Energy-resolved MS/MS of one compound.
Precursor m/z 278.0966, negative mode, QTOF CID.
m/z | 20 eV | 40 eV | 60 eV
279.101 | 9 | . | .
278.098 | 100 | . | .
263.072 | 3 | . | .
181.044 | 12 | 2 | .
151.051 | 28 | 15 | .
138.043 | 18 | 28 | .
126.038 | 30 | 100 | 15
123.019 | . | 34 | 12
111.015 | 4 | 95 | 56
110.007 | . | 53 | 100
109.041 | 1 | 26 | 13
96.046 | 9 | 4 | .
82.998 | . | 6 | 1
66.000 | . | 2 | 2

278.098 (C13H16N3O2S-) is most intense at low collision energy but is overtaken by 110.007 (C5H4NS-) at high collision energy.
ADDUCT: [M-H]-
FRAGMENTS: 181.044 C8H9N2OS-; 151.051 C7H7N2O2-; 138.043 C6H6N2O2-; 126.038 C6H8NS-; 123.019 C5H3N2O2-; 111.015 C5H5NS-; 110.007 C5H4NS-; 109.041 C5H5N2O-
FORMULA: C13H17N3O2S
NAME: 3,5-dimethyl-N-{[4-(propan-2-yl)-1,3-thiazol-2-yl]methyl}-1,2-oxazole-4-carboxamide
SMILES: Cc1noc(C)c1C(=O)NCc1nc(C(C)C)cs1
